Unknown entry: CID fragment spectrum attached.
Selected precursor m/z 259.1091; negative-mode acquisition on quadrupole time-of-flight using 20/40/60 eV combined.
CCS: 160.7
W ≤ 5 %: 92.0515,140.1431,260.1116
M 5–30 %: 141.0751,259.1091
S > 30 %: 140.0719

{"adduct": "[M-H]-", "formula": "C14H16N2O3", "smiles": "O=C(Cc1cccnc1)NC1CC(C(=O)O)C2CC12", "name": "rac-(1R,2R,4S,5S)-4-[2-(pyridin-3-yl)acetamido]bicyclo[3.1.0]hexane-2-carboxylic acid"}
